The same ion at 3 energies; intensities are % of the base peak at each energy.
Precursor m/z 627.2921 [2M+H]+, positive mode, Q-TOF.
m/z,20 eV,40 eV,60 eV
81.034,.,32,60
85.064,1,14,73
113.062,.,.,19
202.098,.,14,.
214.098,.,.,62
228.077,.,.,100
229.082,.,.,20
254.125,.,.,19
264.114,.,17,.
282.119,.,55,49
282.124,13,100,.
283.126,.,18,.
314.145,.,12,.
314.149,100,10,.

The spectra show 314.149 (C17H20N3O3+) as the strongest signal at low energy, with 228.077 (C12H10N3O2+) taking its place at high energy.
Question: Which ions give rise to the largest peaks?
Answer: 314.149 C17H20N3O3+; 282.124 C16H16N3O2+; 264.114 C16H14N3O+; 228.077 C12H10N3O2+; 214.098 C12H12N3O+; 202.098 C11H12N3O+; 85.064 C5H9O+
Question: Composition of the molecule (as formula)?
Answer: C17H19N3O3
Question: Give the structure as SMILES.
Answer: COC(c1nc(-c2cccc(N3CCCC3=O)c2)no1)C1CC1
